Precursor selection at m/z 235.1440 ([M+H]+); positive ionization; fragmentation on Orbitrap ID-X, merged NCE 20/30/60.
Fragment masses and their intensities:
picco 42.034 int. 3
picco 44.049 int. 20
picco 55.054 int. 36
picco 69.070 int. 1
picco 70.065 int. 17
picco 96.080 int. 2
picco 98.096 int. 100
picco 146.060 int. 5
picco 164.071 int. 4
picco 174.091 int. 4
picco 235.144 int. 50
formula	C13H18N2O2
smiles	CN1CCC(Nc2ccccc2C(=O)O)CC1
name	2-[(1-methylpiperidin-4-yl)amino]benzoic acid
